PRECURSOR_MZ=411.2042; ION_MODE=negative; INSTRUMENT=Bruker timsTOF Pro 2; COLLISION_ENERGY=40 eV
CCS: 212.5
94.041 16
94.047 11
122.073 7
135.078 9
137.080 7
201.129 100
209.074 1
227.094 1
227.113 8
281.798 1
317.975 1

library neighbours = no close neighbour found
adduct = [M+HCOO]-
neutral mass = 366.2056
formula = C21H26N4O2
smiles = CC(C)c1ccc2c(c1)C1(CCO2)CC1C(=O)N1CCn2cnnc2C1C
